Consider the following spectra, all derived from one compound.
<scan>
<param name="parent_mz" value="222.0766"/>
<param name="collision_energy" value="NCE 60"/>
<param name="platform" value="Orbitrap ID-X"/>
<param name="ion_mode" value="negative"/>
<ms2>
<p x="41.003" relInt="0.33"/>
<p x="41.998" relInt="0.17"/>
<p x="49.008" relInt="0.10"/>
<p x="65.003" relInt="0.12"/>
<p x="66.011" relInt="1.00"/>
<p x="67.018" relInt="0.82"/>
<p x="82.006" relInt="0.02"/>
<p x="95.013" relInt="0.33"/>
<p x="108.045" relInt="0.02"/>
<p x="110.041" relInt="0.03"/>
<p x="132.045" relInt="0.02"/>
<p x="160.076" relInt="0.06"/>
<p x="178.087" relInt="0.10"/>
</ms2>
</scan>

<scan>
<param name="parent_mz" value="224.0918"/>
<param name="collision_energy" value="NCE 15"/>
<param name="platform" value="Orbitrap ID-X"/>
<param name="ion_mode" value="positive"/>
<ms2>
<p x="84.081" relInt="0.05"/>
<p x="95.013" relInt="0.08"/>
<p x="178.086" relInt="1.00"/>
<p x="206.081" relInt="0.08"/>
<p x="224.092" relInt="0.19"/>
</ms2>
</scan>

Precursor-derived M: 223.0839 from 222.0766 as [M-H]-; 223.0845 from 224.0918 as [M+H]+.
1. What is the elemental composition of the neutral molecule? C11H13NO4
2. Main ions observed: from the [M+H]+ precursor, 206.081 C11H12NO3+, 178.086 C10H12NO2+, 95.013 C5H3O2+, 84.081 C5H10N+
3. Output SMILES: O=C(O)C1CCCCN1C(=O)c1ccco1
4. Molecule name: 1-(furan-2-carbonyl)piperidine-2-carboxylic acid
